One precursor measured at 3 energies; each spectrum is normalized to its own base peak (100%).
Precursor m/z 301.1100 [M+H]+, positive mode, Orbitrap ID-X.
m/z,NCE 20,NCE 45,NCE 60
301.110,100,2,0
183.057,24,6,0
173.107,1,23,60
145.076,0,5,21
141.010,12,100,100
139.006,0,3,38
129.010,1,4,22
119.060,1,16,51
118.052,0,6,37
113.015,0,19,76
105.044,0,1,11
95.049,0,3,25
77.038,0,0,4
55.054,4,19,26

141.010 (C7H6ClO+) becomes the base peak at high energy, while 301.110 (C17H18ClN2O+) holds that role at low energy.
- Dominant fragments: 183.057 C10H12ClO+; 173.107 C11H13N2+; 145.076 C9H9N2+; 141.010 C7H6ClO+; 129.010 C6H6ClO+; 119.060 C7H7N2+; 118.052 C7H6N2+; 113.015 C6H6Cl+
- Based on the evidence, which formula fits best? C17H17ClN2O
- 2D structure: c1cc(Cl)ccc1OCCCCn1cnc2ccccc21
